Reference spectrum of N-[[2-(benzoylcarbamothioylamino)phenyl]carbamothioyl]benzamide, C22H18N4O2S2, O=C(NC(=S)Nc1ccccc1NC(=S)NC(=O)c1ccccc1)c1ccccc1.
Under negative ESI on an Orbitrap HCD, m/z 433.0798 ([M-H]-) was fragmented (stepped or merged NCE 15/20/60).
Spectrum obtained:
[
[41.998:2] = CNO-
[117.045:6]
[120.045:8] = C7H6NO-
[149.018:82] = C7H5N2S-
[158.035:46]
[236.083:100]
[270.071:13]
]
